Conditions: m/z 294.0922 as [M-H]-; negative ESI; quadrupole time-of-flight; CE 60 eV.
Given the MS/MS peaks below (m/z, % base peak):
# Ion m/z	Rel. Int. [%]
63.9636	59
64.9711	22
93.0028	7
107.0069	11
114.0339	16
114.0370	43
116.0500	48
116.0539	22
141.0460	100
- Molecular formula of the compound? C13H17N3O3S
- Best-matching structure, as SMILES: CCNS(=O)(=O)CCNC(=O)c1cccc2cc[nH]c12
